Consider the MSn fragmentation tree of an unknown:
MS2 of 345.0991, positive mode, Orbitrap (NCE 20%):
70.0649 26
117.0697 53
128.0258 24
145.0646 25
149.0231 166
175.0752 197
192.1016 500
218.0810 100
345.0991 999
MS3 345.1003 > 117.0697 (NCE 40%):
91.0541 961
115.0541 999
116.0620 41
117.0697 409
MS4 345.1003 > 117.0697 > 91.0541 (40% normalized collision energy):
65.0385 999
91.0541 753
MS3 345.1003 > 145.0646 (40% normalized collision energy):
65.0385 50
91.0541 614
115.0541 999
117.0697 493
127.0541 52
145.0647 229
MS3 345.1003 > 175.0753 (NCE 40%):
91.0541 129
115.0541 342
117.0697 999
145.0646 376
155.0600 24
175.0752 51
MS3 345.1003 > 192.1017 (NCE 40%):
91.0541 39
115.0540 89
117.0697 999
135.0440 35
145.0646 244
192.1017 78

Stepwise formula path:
C18H18ClN2O3+ -(C9H9ClN2O3)-> C9H9+ -(C2H2)-> C7H7+
C18H18ClN2O3+ -(C8H9ClN2O2)-> C10H9O+
C18H18ClN2O3+ -(C7H7ClN2O)-> C11H11O2+
C18H18ClN2O3+ -(C7H4ClNO)-> C11H14NO2+
adduct: [M+H]+
formula: C18H17ClN2O3
smiles: O=C(Nc1ccccc1Cl)N1CCC(c2ccc3c(c2)OCO3)C1
